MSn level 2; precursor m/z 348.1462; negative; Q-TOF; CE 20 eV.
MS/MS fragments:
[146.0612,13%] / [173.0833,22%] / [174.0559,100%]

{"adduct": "[M-H]-", "formula": "C19H19N5O2", "groups": "alcohol; urea; benzene ring; pyridine; pyrazole", "smiles": "O=C(Nc1ccnn1Cc1ccccn1)NC1c2ccccc2CC1O"}
